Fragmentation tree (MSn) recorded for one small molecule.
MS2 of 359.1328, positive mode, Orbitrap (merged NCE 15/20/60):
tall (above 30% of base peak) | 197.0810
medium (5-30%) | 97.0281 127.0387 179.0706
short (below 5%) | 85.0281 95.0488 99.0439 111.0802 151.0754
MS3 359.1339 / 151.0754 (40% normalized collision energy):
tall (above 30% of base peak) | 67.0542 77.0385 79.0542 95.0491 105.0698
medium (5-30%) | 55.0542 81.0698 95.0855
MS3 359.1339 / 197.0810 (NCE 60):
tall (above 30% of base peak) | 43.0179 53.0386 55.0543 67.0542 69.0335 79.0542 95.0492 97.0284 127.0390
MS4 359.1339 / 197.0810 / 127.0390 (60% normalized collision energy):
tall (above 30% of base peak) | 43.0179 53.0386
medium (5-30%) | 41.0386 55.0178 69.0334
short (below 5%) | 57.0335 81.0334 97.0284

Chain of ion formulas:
C16H23O9+, minus C7H12O7 gives C9H11O2+
C16H23O9+, minus C6H10O5 gives C10H13O4+, minus C4H6O gives C6H7O3+
1. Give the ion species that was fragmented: [M+H]+
2. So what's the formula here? C16H22O9
3. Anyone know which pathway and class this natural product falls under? Terpenoids > Monoterpenoids > Secoiridoid monoterpenoids
4. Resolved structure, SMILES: C=CC1C(OC2OC(CO)C(O)C(O)C2O)OC=C2C(=O)OCCC21
5. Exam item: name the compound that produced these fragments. Sweroside
6. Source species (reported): Swertia japonica, Lonicera japonica, Gentiana lutea and 73 more
